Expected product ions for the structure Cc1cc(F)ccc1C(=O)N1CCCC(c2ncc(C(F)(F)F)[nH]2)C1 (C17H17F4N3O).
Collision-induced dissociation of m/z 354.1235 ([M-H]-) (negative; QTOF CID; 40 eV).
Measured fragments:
134.0256 (16)
148.0248 (43)
165.0460 (11)
178.0541 (11)
179.0614 (11)
218.0916 (76)
239.0637 (8)
354.1242 (100)
